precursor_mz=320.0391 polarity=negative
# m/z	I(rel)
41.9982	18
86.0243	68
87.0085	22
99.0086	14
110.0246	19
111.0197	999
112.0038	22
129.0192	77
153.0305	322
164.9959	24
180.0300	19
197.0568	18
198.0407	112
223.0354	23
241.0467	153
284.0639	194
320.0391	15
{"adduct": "[M+Cl]-", "candidate_formulas": "C10H18ClFNO3P (0.0 ppm), C8H6F3N9 (-0.4 ppm), C8H14F2N3O4P (+2.5 ppm), C9H11N5O6 (-4.3 ppm); 18 CHNOPSFCl formulas within 5 ppm", "formula": "C9H11N5O6", "precursor_ion": "C9H11ClN5O6-", "neutral_losses": "ClH (hydrogen chloride) to 284.0639", "rdbe": "7", "smiles": "[N-]=[N+]=NC1(CO)OC(n2ccc(=O)[nH]c2=O)C(O)C1O", "instrument": "Orbitrap ID-X", "collision_energy": "NCE 20"}
